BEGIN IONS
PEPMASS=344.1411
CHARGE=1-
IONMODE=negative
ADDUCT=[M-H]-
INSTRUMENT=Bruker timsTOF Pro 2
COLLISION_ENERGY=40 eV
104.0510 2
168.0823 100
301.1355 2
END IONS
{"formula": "C21H19N3O2", "fragments": "168.0823 C12H10N-", "groups": "amide, benzene ring, pyridine", "smiles": "c1(-c2ccc(C(=O)NC(C(N)=O)c3ccccc3)c(C)n2)ccccc1"}
